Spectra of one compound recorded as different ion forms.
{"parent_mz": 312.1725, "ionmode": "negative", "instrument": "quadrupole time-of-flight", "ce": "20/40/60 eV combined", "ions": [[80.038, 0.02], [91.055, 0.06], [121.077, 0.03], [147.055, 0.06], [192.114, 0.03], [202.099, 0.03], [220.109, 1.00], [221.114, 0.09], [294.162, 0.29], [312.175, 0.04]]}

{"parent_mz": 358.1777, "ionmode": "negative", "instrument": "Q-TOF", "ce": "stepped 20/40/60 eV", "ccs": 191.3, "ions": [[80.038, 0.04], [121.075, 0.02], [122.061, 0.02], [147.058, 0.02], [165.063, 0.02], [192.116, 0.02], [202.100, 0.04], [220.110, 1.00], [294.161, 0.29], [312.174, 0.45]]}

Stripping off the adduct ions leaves 313.1798 from 312.1725 as [M-H]-, 313.1795 from 358.1777 as [M+HCOO]-.
1. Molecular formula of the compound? C18H23N3O2
2. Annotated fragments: from the [M+HCOO]- precursor, 312.174 C18H22N3O2-; 294.161 C18H20N3O-; 220.110 C11H14N3O2-; 202.100 C11H12N3O-; 80.038 C4H4N2-
3. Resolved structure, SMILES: CC(NC(=O)C1CCn2ccnc2C1)C(O)Cc1ccccc1
